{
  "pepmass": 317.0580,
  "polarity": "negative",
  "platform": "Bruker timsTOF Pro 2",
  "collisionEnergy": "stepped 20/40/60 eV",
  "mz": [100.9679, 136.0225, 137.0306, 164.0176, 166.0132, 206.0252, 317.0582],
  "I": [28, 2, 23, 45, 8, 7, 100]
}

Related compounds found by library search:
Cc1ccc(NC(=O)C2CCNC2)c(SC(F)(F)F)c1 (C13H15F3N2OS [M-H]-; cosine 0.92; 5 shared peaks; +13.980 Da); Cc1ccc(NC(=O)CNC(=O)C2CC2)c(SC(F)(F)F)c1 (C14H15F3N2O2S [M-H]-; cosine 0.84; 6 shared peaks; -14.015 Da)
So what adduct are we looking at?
[M-H]-
Possible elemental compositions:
C13H13F3N2O2S (+0.9 ppm), C16H15FN2S2 (-2.5 ppm), C18H11ClN4 (-6.1 ppm); 83 CHNOPSFCl formulas within 10 ppm
Chemical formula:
C13H13F3N2O2S
Calculated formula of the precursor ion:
C13H12F3N2O2S-
Translate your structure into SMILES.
Cc1ccc(NC(=O)C2CCC(=O)N2)c(SC(F)(F)F)c1
